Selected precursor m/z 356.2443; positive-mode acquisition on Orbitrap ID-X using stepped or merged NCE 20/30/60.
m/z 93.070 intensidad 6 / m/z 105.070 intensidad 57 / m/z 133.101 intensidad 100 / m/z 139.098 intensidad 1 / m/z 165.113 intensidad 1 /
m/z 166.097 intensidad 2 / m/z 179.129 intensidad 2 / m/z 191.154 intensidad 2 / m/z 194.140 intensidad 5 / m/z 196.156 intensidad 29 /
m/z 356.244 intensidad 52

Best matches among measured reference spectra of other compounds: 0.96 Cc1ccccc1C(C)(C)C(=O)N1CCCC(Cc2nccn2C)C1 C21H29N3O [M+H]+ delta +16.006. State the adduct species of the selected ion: [M+H]+. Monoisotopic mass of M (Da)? 355.2372. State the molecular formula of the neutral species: C20H29N5O. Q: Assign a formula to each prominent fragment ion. 196.156 C9H18N5+, 133.101 C10H13+, 93.070 C7H9+. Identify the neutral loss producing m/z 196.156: C11H12O. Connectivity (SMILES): O=C(N1CCC(c2nc(N(C)C)n[nH]2)CC1)C(C)(C)c1ccc(C)cc1.
